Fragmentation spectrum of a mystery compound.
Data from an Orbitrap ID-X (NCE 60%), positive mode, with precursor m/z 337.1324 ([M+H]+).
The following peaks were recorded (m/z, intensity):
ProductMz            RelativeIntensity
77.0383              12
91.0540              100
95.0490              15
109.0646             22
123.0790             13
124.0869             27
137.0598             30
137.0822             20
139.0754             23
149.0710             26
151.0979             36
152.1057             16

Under [M+H]+, neutral M equals 337.1324 - 1.0073 = 336.1251 Da.
Formula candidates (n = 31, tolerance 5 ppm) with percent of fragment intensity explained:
C10H21ClN8OS +1.1 ppm, 93%
C15H20N4O3S -1.5 ppm, 100%
C9H21N8O2PS +1.6 ppm, 100%
C12H18F2N4O5 +1.8 ppm, 100%
C12H21FN4O4S -4.9 ppm, 100%
Both C15H20N4O3S and C12H18F2N4O5 annotate the same product ions, yet the formula is C15H20N4O3S (-1.5 ppm, RDBE 8).
Consistent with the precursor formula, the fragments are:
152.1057 C7H12N4+, loss of C8H9O3S
151.0979 C7H11N4+, loss of C8H10O3S
137.0822 C6H9N4+, loss of C9H12O3S
124.0869 C6H10N3+, loss of C9H11NO3S
123.0790 C6H9N3+, loss of C9H12NO3S
109.0646 C7H9O+, loss of C8H12N4O2S
91.0540 C7H7+, loss of C8H14N4O3S
Structural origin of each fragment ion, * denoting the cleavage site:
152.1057 *NCc1nccc(N(C)C)n1
151.0979 *NCc1nccc(N(C)C)n1
124.0869 *c1nccc(N(C)C)n1
123.0790 *c1nccc(N(C)C)n1
The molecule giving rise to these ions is COc1ccc(S(=O)(=O)NCc2nccc(N(C)C)n2)cc1C (C15H20N4O3S).
